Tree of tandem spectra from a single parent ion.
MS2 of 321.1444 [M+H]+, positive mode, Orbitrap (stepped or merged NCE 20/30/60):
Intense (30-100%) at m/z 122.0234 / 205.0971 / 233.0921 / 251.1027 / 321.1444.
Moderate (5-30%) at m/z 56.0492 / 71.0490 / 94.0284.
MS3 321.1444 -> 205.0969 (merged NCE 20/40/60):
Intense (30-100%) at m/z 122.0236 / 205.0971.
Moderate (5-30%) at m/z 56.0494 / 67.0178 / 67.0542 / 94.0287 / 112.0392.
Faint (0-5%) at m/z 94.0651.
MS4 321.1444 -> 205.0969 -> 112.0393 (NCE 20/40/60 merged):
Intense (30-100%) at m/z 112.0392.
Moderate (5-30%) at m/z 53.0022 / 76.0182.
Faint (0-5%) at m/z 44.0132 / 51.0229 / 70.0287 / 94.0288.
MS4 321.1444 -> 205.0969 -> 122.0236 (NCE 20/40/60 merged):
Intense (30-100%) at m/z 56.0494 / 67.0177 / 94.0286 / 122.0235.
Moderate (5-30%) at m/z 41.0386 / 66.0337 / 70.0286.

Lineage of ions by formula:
C16H21N2O5+ -(C5H8O3)-> C11H13N2O2+ -(C6H7N)-> C5H6NO2+
C16H21N2O5+ -(C5H8O3)-> C11H13N2O2+ -(C5H9N)-> C6H4NO2+
- From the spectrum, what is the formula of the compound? C16H20N2O5
- Output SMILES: O=C(O)C1CCCN(C(=O)c2ccnc(OC3CCOC3)c2)C1
